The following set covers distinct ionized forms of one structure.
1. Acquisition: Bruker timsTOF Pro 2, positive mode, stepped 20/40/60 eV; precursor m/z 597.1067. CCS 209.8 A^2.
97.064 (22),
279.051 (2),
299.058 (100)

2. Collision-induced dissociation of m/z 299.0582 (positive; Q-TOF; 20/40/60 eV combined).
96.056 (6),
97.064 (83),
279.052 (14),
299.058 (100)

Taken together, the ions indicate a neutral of 298.0497 from 597.1067 as [2M+H]+, 298.0509 from 299.0582 as [M+H]+.
1. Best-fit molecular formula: C12H9F3N4S
2. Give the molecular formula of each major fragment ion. from the [2M+H]+ precursor, 299.058 C12H10F3N4S+; 97.064 C4H7N3+
3. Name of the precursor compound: 4-{[(4-methyl-4H-1,2,4-triazol-3-yl)methyl]sulfanyl}-2-(trifluoromethyl)benzonitrile
4. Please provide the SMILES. Cn1cnnc1CSc1ccc(C#N)c(C(F)(F)F)c1
